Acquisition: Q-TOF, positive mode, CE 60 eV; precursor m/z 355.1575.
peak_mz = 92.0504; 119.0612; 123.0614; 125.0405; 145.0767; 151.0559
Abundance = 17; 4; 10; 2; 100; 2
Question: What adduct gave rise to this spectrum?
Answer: [M+H]+
Question: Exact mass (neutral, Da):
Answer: 354.1492
Question: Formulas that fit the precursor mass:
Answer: C13H25Cl2FN6 (+0.1 ppm), C18H24ClFN2O2 (-2.3 ppm), C19H19FN4O2 (+2.9 ppm), C14H20ClFN8 (+5.3 ppm); 66 CHNOPSFCl formulas within 10 ppm
Question: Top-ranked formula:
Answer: C19H19FN4O2
Question: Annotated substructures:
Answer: urea; benzene ring; imidazole; aryl fluoride
Question: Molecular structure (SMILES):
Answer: CC(NC(=O)N1CCOc2cccc(F)c2C1)c1nc2ccccc2[nH]1
Question: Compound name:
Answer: N-[(1S)-1-(1H-1,3-benzodiazol-2-yl)ethyl]-6-fluoro-2,3,4,5-tetrahydro-1,4-benzoxazepine-4-carboxamide
